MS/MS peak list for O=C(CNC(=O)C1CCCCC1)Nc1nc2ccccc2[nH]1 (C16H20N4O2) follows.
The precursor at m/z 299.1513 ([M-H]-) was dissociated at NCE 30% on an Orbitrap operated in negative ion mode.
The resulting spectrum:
    m/z (Th)         Int.
-------------------------
    132.0567          999
    166.0874          296
    172.0519           25
    189.0784           51
    299.1520          280
